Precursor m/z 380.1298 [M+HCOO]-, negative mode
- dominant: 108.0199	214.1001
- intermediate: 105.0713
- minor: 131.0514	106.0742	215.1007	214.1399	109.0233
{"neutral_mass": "335.1304", "formula": "C16H21N3O3S", "smiles": "CCS(=O)(=O)CCn1cc(NC(=O)Cc2ccccc2C)cn1", "name": "N-{1-[2-(ethanesulfonyl)ethyl]-1H-pyrazol-4-yl}-2-(2-methylphenyl)acetamide", "instrument": "Bruker timsTOF Pro 2", "collision_energy": "40 eV", "ccs": "258.3"}
